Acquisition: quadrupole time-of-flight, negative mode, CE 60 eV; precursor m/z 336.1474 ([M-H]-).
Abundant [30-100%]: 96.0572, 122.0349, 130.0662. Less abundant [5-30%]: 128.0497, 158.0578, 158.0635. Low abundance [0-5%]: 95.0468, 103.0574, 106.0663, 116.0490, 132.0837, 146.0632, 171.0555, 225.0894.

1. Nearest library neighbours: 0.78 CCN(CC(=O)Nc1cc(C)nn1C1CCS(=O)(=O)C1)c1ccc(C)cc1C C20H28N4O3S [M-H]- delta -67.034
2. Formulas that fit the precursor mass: C18H19N5O2 (+2.4 ppm), C17H24ClN3O2 (-3.0 ppm), C23H19N3 (-9.6 ppm), C16H18F3N5 (+9.6 ppm); 37 CHNOPSFCl formulas within 10 ppm
3. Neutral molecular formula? C18H19N5O2
4. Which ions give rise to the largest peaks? 158.0578 C8H6N4-, 130.0662 C9H8N-, 128.0497 C9H6N-, 122.0349 C5H4N3O-, 116.0490 C8H6N-, 96.0572 C4H6N3-
5. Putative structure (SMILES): Cc1cc(NC(=O)C2CC(=O)N(C)c3ccccc32)nn1CCC#N
